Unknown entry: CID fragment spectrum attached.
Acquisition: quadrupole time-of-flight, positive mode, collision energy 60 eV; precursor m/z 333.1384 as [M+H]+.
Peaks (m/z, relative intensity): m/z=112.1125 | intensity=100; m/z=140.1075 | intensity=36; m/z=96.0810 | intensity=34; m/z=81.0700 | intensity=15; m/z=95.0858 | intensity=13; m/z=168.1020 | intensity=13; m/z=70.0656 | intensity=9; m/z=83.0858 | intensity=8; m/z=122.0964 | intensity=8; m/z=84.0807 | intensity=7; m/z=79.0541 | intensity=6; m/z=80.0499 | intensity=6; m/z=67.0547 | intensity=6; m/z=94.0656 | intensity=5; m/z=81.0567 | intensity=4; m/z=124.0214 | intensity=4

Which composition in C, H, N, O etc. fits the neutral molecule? C16H20N4O2S. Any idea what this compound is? 2-(2-oxoazocan-1-yl)-N-[4-(1H-pyrrol-2-yl)-1,3-thiazol-2-yl]acetamide. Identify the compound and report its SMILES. c1cc[nH]c1-c1csc(NC(=O)CN2CCCCCCC2=O)n1.
